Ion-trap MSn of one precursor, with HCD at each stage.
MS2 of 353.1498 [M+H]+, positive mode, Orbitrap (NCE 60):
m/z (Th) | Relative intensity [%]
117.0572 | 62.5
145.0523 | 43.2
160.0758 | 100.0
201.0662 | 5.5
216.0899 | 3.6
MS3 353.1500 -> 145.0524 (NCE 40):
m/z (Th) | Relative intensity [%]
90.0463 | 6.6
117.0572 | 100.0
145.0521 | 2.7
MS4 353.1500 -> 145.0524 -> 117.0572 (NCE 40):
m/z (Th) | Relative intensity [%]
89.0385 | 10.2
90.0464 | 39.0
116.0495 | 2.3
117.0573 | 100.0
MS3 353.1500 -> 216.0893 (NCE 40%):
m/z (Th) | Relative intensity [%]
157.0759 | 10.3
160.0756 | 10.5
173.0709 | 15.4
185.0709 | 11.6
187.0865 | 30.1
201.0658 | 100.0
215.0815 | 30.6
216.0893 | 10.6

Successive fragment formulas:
C20H21N2O4+ -(C11H14NO3)-> C9H7NO+ -(CO)-> C8H7N+
C20H21N2O4+ -(C8H9O2)-> C12H12N2O2+
- From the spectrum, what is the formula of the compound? C20H20N2O4
- Compound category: Organic acids and derivatives > Carboxylic acids and derivatives > Amino acids, peptides, and analogues
- Which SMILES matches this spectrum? COc1ccc2c(ccn2CC(=O)NC(Cc2ccccc2)C(=O)O)c1
